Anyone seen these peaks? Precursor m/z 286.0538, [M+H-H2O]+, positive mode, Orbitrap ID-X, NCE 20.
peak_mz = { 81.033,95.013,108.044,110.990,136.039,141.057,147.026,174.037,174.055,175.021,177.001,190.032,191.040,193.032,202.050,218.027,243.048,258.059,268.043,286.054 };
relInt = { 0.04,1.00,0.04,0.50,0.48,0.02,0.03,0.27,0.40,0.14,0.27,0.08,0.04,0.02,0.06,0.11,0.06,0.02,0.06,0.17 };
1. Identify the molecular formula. C15H13NO4S
2. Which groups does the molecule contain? amide, alcohol, furan, thiophene
3. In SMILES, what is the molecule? O=C(NCC(O)c1ccc(-c2cccs2)o1)c1ccco1
